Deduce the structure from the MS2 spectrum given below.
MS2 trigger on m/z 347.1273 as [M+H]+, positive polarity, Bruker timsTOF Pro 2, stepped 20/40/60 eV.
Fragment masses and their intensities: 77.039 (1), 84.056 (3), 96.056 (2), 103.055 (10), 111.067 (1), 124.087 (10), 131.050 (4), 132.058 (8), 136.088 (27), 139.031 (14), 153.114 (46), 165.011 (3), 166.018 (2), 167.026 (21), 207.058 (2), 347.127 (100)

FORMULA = C17H19ClN4O2
SMILES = Cc1nnc(CNC(=O)C2CCOc3ccc(Cl)cc32)n1C1CC1
